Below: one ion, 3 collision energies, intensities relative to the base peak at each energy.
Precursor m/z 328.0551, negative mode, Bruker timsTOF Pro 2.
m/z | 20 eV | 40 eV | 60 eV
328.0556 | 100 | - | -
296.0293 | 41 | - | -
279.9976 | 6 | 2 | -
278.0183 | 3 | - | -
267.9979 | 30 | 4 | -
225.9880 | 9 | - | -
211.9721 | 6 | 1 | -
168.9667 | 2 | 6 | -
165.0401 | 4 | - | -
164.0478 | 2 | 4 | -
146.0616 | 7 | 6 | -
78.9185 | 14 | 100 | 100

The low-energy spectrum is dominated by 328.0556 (C14H19BrNO3-), the high-energy spectrum by 78.9185 (Br-).
Identify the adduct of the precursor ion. [M-H]-. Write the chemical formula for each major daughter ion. 296.0293 C13H15BrNO2-; 267.9979 C11H11BrNO2-; 78.9185 Br-. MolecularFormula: C14H20BrNO3. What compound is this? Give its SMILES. COCCC(C)(O)CNC(=O)c1ccc(Br)c(C)c1. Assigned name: 4-bromo-N-(2-hydroxy-4-methoxy-2-methylbutyl)-3-methylbenzamide.
